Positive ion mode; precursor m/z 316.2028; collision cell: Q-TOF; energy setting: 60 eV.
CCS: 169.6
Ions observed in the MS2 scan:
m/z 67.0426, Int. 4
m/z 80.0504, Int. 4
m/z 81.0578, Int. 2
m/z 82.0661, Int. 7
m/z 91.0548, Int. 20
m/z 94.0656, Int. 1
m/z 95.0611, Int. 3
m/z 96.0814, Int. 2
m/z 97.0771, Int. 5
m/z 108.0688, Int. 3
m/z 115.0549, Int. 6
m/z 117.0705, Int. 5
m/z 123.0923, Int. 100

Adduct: [M+H]+
Formula: C18H25N3O2
Diagnostic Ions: 91.0548 = benzyl/tropylium
Rdbe: 8
Smiles: Cc1n[nH]c(C)c1C(C)CC(=O)NCC(O)Cc1ccccc1
Name: 3-(3,5-dimethyl-1H-pyrazol-4-yl)-N-(2-hydroxy-3-phenylpropyl)butanamide
